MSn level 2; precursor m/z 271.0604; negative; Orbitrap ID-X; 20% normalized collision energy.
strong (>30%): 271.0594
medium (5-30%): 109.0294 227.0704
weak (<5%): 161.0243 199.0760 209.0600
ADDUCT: [M-H]-
FORMULA: C15H12O5
CLASS: Benzofurans / Benzofuranones
SMILES: Cc1cc(O)c2c(c1)C(=O)OC2c1c(O)cccc1O
